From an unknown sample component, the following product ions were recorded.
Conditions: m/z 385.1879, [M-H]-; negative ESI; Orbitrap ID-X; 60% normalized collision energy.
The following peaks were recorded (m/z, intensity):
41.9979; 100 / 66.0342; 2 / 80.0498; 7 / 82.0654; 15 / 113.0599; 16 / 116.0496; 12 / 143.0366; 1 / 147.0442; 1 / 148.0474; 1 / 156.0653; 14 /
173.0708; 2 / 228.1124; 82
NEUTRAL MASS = 386.1954
PRECURSOR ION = C20H25N4O4-
FRAGMENTS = 41.9979 CNO-
DIAGNOSTIC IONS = 41.9979 = cyanate
FORMULA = C20H26N4O4
RDBE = 10
GROUPS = carboxylic acid, amide, urea, benzene ring, indole, piperazine
SMILES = CCC(C)C(NC(=O)N1CCN(C(=O)c2cc3ccccc3[nH]2)CC1)C(=O)O
